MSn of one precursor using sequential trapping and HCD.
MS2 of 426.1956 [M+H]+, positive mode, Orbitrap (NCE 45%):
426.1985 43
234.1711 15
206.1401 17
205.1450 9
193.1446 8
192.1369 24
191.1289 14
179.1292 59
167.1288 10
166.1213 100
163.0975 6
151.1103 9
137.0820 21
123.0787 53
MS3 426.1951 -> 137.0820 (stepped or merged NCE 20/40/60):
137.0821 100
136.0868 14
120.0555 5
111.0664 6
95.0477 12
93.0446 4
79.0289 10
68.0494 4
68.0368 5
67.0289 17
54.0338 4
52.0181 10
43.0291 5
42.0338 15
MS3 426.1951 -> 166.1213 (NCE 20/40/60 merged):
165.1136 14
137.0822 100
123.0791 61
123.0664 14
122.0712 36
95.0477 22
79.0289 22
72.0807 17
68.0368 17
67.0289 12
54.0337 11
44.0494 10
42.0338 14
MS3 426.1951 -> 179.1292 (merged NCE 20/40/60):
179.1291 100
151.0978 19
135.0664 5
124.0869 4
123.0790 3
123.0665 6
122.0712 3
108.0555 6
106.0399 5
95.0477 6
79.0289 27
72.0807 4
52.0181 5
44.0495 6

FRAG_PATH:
C22H28N5O2S+ -(C16H19NO2S)-> C6H9N4+
C22H28N5O2S+ -(C14H14NO2S)-> C8H14N4+
C22H28N5O2S+ -(C13H13NO2S)-> C9H15N4+
formula	C22H27N5O2S
smiles	CCN(CC)c1ccc(N2CCN(S(=O)(=O)c3ccc4ccccc4c3)CC2)nn1
